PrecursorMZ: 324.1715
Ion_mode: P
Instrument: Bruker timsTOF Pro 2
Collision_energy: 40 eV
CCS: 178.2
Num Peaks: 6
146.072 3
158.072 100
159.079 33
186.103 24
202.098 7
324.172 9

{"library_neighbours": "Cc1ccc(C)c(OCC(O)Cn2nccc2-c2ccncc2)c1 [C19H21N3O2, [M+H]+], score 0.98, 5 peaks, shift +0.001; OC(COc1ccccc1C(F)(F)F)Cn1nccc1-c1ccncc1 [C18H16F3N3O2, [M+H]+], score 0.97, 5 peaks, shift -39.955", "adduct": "[M+H]+", "neutral_mass": "323.1634", "formula": "C19H21N3O2", "fragments": "202.098 C11H12N3O+, 186.103 C11H12N3+, 159.079 C11H11O+, 158.072 C9H8N3+, 146.072 C8H8N3+", "name": "1-(3,5-dimethylphenoxy)-3-[5-(pyridin-4-yl)-1H-pyrazol-1-yl]propan-2-ol", "smiles": "c1cnccc1-c1ccnn1CC(O)COc1cc(C)cc(C)c1"}
